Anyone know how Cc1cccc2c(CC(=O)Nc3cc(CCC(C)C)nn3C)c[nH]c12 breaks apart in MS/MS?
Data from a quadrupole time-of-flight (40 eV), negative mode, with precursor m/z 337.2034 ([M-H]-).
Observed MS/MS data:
166.1349:100 = C9H16N3-; 144.0816:90 = C10H10N-; 151.1112:56; 142.0663:34 = C10H8N-; 337.2039:8 = C20H25N4O-; 164.1199:5 = C9H14N3-; 130.0671:2 = C9H8N-
CCS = 204.9
